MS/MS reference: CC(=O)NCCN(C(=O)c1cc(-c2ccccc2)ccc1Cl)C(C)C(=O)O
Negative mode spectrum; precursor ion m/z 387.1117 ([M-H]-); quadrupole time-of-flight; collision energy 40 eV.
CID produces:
-----
84.0436	53
96.0440	127
127.0513	198
127.0872	999
207.0701	409
221.0847	300
222.0918	484
256.0574	61
-----
